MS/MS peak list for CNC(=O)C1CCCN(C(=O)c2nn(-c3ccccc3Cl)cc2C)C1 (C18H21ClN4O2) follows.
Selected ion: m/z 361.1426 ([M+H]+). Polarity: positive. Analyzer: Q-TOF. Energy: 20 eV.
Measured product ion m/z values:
125.1079  0.125
169.0976  0.036
219.0325  0.725
250.0750  0.024
330.1017  0.174
343.1330  0.041
361.1430  1.000
Collision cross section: 183.0
